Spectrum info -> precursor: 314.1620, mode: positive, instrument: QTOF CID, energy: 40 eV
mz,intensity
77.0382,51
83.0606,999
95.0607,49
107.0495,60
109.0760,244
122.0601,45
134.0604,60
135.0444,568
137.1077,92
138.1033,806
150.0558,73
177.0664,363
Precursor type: [M+H]+. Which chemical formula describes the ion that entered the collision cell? C16H20N5O2+. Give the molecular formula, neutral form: C16H19N5O2. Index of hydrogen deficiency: 10. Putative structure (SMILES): COc1ccc(-c2nnc(CNCCn3cc(C)cn3)o2)cc1.
